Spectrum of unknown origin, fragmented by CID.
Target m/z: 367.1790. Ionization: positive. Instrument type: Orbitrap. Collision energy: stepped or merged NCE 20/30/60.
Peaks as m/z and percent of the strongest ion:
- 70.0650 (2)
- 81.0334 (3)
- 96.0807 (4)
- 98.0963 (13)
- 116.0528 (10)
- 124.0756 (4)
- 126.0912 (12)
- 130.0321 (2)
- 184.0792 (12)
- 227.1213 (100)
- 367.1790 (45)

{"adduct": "[M+H]+", "formula": "C17H26N4O3S", "smiles": "O=C(C1CCCN(Cc2nnc(C3CCOC3)o2)C1)N1CCSCC1"}
